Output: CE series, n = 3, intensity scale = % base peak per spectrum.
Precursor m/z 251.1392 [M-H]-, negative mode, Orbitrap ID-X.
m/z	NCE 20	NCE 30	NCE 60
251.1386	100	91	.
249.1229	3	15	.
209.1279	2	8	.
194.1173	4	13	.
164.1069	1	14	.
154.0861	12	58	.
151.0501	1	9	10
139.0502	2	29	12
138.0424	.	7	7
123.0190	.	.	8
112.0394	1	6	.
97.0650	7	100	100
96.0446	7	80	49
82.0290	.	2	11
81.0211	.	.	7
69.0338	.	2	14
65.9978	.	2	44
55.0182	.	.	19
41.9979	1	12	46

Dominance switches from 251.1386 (C13H19N2O3-) to 97.0650 (C6H9O-) across the collision energy range.
What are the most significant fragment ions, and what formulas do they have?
154.0861 C8H12NO2-, 139.0502 C6H7N2O2-, 97.0650 C6H9O-, 96.0446 C5H6NO-, 82.0290 C4H4NO-, 69.0338 C4H5O-, 55.0182 C3H3O-, 41.9979 CNO-
Identify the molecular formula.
C13H20N2O3
Proposed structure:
Cc1noc(C)c1C(=O)NCC1(CO)CCCC1
